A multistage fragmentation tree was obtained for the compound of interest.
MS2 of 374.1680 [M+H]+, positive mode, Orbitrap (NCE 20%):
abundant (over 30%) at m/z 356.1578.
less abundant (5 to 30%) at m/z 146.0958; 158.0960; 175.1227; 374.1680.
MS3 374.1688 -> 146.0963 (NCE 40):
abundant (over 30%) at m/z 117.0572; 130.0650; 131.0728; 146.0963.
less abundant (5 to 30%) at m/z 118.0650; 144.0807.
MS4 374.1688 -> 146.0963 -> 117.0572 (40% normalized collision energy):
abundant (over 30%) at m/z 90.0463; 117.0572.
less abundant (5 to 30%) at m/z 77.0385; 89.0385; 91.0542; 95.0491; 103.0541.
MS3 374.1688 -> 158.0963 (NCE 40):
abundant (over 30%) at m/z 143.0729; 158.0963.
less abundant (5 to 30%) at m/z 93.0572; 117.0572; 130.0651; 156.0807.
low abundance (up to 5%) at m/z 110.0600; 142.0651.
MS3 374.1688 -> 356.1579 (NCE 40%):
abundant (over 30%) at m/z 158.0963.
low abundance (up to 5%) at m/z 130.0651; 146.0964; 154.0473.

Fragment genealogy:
C17H23F3N3O3+ -(C7H11F3N2O3)-> C10H12N+ -(C2H5)-> C8H7N+
C17H23F3N3O3+ -(C6H11F3N2O3)-> C11H12N+
C17H23F3N3O3+ -(H2O)-> C17H21F3N3O2+
formula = C17H22F3N3O3
smiles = CC(C)(NC(=O)C(F)(F)F)C(=O)N1CCC(O)(Cc2ccccn2)CC1
